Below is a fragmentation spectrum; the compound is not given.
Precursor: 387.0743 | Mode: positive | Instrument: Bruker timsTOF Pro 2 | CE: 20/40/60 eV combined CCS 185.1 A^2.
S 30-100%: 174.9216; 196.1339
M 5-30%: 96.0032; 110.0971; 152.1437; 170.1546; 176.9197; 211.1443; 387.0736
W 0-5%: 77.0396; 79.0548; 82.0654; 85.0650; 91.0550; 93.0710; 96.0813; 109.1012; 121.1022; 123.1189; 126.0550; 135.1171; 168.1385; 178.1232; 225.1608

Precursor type [M+H]+; M(neutral) = 387.0743 - 1.0073 = 386.0670 Da.
Allowing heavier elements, C16H23BrN2O2S fits at +1.7 ppm (RDBE 6).
Fragments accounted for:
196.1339 C11H18NO2+, loss of C5H6BrNS
174.9216 C5H4BrS+, loss of C11H20N2O2
170.1546 C10H20NO+, loss of C6H4BrNOS
152.1437 C10H18N+, loss of C6H6BrNO2S
96.0032 C5H4S+, loss of C11H20BrN2O2
We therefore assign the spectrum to C1CCCC(C2CCN(C(=O)NCc3ccc(Br)s3)CC2)O1, a compound of formula C16H23BrN2O2S.
Stereochemistry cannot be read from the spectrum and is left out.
